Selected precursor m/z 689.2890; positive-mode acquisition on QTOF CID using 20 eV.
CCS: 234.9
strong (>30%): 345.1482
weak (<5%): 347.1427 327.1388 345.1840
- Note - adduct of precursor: [2M+H]+
- What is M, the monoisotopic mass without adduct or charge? 344.1406
- Molecular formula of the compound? C15H24N2O5S
- Precursor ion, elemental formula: C30H49N4O10S2+
